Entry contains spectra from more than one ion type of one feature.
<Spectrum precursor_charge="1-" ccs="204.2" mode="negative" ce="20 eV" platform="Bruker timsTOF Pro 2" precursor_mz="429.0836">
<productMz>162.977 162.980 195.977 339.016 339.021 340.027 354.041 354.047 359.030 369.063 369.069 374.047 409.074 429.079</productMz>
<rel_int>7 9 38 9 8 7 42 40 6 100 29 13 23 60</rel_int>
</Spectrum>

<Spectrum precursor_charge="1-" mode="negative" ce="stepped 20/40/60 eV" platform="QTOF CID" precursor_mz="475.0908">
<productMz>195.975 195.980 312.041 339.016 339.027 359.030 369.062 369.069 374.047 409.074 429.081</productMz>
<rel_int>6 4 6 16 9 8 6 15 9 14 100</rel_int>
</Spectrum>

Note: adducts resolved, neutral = 430.0909 from 429.0836 as [M-H]-, 430.0926 from 475.0908 as [M+HCOO]-.
Question: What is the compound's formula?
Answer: C19H18ClF3N2O4
Question: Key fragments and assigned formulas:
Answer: from the [M+HCOO]- precursor, 429.081 C19H17ClF3N2O4-, 409.074 C19H16ClF2N2O4-, 339.016 C15H7ClF3N2O2-
Question: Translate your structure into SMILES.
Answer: c1c(C(F)(F)F)cc(Cl)c(=O)n1CC(=O)N1CCc2cc(OC)c(OC)cc2C1
